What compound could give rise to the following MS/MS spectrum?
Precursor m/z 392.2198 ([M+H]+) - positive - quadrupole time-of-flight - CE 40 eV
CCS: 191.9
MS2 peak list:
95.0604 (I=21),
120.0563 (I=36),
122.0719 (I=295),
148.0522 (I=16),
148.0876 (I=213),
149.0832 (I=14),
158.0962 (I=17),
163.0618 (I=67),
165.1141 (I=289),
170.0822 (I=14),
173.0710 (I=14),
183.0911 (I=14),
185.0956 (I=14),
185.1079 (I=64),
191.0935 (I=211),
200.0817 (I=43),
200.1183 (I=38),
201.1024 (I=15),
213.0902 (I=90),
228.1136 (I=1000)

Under [M+H]+, neutral M equals 392.2198 - 1.0073 = 391.2125 Da.
Candidate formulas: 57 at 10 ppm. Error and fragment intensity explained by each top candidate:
C21H25N7O +1.2 ppm, 100%
C18H26FN7O2 -1.7 ppm, 100%
C19H30N5O2P -3.0 ppm, 100%
C20H30ClN5O -3.5 ppm, 100%
C20H29N3O5 +4.6 ppm, 100%
Tie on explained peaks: C21H25N7O vs C20H29N3O5. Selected C21H25N7O at +1.2 ppm, RDBE 13.
Fragments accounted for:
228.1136 C13H14N3O+, loss of C8H12N4
191.0935 C9H11N4O+, loss of C12H15N3
165.1141 C8H13N4+, loss of C13H13N3O
148.0876 C8H10N3+, loss of C13H16N4O
122.0719 C6H8N3+, loss of C15H18N4O
Fragment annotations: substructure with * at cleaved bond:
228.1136 *C(=O)Nc1cnn(-c2cccc(C)c2)c1CC
191.0935 *C(=O)N1CCN(c2cccnn2)CC1
165.1141 *N1CCN(c2cccnn2)CC1
148.0876 *CCN(CC*)c1cccnn1
Structure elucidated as CCc1c(NC(=O)N2CCN(c3cccnn3)CC2)cnn1-c1cccc(C)c1; its formula is C21H25N7O.
